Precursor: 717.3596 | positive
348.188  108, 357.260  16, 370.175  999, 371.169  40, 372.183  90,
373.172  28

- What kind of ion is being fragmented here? [2M+Na]+
- What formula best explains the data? C18H25N3O4
- MS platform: Bruker timsTOF Pro 2
- Which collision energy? 20 eV
